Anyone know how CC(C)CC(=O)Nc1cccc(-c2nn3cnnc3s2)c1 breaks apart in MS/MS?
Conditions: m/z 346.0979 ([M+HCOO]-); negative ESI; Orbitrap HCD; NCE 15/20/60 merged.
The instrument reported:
300.092 / 100, 98.989 / 47, 201.102 / 29, 117.045 / 21, 57.975 / 4
